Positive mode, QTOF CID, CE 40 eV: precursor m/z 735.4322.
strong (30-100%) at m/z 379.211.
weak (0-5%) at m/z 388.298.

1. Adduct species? [2M+Na]+
2. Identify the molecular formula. C20H28N4O2
3. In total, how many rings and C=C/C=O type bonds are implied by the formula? 9
